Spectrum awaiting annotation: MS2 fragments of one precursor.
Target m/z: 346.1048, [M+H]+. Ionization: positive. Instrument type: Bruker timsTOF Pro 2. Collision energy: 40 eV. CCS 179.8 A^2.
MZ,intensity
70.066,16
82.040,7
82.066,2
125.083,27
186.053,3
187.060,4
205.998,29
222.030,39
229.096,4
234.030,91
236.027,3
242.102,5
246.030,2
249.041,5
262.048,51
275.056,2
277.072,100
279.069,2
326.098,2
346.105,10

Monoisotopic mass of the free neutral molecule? 345.0968. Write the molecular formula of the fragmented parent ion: C14H16ClF3N5+. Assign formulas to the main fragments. 277.072 C12H13ClF3N2+; 262.048 C11H10ClF3N2+; 234.030 C10H8ClF3N+; 222.030 C9H8ClF3N+; 205.998 C8H4ClF3N+; 125.083 C5H9N4+; 82.040 C3H4N3+; 70.066 C4H8N+. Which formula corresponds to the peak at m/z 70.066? C4H8N+. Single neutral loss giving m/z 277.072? C2H3N3. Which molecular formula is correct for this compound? C14H15ClF3N5. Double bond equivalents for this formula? 8. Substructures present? tertiary amine, aniline nitrogen, benzene ring, piperazine, trifluoromethyl, aryl chloride. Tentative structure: FC(F)(F)c1ccc(N2CCN(Cc3nc[nH]n3)CC2)c(Cl)c1.
